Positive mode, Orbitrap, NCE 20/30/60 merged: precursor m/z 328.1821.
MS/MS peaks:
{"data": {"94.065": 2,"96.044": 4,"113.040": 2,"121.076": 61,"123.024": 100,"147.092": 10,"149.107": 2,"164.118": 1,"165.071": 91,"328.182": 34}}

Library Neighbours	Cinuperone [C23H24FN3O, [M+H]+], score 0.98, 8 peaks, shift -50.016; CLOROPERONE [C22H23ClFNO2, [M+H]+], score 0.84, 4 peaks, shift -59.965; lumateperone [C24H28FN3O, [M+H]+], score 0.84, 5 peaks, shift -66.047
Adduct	[M+H]+
Formula	C19H22FN3O
Fragments	165.071 C10H10FO+; 147.092 C9H11N2+; 123.024 C7H4FO+; 121.076 C7H9N2+; 96.044 C5H6NO+
Class	Organic oxygen compounds > Organooxygen compounds > Carbonyl compounds
Smiles	O=C(CCCN1CCN(c2ccccn2)CC1)c1ccc(F)cc1
Name	Azaperone
